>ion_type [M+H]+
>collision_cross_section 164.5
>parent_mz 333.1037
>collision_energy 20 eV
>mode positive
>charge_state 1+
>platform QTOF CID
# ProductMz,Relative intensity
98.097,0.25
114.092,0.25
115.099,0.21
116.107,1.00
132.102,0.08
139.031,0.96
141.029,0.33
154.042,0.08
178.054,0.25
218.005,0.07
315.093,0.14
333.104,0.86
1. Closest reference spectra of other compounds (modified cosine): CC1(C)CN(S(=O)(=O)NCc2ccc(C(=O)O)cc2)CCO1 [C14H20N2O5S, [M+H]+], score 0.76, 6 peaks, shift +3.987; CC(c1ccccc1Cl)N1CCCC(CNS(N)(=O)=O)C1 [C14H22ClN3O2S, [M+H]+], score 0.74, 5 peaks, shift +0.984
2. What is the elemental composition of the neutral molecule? C14H21ClN2O3S
3. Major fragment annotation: 315.093 C14H20ClN2O2S+; 178.054 C6H12NO3S+; 154.042 C8H9ClN+; 139.031 C8H8Cl+; 116.107 C6H14NO+; 115.099 C6H13NO+; 114.092 C6H12NO+; 98.097 C6H12N+
4. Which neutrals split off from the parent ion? H2O (water) to 315.093
5. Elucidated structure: CC1CN(S(=O)(=O)NCCc2cccc(Cl)c2)CC(C)O1
